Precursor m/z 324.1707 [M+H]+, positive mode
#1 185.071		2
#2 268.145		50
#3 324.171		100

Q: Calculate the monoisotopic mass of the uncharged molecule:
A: 323.1634
Q: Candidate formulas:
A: C19H21N3O2 (+0.1 ppm), C16H25ClF3N (+2.0 ppm), C13H27Cl2N5 (-2.9 ppm), C16H22FN3O3 (-3.4 ppm), C14H21F4N3O (+4.2 ppm); 15 CHNOPSFCl formulas within 5 ppm
Q: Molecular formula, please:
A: C19H21N3O2
Q: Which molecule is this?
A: N-[1-methyl-3-(2-phenoxyethyl)-1,3-dihydro-2H-benzimidazol-2-ylidene]propanamide
Q: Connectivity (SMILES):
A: CCC(=O)N=c1n(C)c2ccccc2n1CCOc1ccccc1
Q: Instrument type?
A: Orbitrap ID-X
Q: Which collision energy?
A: NCE 20
